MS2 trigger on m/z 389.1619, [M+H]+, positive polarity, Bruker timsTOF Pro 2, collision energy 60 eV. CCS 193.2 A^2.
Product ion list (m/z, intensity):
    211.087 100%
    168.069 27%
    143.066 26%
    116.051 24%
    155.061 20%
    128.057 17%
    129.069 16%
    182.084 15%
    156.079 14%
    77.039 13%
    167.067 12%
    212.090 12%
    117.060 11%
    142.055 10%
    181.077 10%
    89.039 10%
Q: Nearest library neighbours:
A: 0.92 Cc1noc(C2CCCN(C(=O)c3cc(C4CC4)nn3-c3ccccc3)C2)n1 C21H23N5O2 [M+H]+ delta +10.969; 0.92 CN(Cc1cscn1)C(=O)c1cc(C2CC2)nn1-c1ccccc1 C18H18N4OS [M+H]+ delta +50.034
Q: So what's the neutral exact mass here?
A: 388.1535
Q: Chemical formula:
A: C22H20N4O3
Q: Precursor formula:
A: C22H21N4O3+
Q: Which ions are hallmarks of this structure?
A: 77.039 = phenyl
Q: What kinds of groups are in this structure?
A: amide, benzene ring, pyrazole
Q: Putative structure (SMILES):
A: NC(=O)C1CN(C(=O)c2cc(C3CC3)nn2-c2ccccc2)c2ccccc2O1
